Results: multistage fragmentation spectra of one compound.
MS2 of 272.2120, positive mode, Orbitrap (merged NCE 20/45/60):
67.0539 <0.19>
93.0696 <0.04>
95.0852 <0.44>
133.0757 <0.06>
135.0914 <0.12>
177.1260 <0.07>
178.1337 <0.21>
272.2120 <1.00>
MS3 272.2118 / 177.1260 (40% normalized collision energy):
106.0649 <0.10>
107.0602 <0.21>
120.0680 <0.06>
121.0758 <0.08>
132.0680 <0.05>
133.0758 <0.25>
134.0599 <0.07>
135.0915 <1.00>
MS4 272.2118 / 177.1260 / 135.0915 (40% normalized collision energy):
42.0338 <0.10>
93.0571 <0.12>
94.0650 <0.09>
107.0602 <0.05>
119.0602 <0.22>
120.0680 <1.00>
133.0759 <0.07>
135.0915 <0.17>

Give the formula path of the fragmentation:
C17H26N3+, minus C7H11 gives C10H15N3+, minus C2H4N gives C8H11N2+
{"adduct": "[M+H]+", "formula": "C17H25N3", "smiles": "Nc1ccc(N2CCN(C3CC4CCC3C4)CC2)cc1"}
